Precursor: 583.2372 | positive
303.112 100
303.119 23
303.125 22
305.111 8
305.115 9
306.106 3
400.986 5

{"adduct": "[2M+Na]+", "formula": "C14H20N2O2S", "instrument": "Bruker timsTOF Pro 2", "collision_energy": "40 eV"}
